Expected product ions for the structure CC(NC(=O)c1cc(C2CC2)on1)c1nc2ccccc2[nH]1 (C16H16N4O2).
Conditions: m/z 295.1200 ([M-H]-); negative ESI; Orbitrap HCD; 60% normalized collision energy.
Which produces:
m/z (Th)  Intensity %
40.019  6
41.003  5
55.018  5
65.998  55
67.006  2
67.018  12
108.045  100
143.061  7
